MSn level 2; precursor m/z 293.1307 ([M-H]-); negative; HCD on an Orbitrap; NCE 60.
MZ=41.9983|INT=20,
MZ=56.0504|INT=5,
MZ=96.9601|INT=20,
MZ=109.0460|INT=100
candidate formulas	C15H19FN2O3 (0.0 ppm), C13H21F3N2S (+0.8 ppm), C10H20ClFN6O (+2.9 ppm); 13 CHNOPSFCl formulas within 5 ppm
formula	C15H19FN2O3
fragments	109.0460 C7H6F-; 56.0504 C3H6N-; 41.9983 CNO-
smiles	Cc1cc(C(=O)N2CCCN(CC(=O)O)CC2)ccc1F
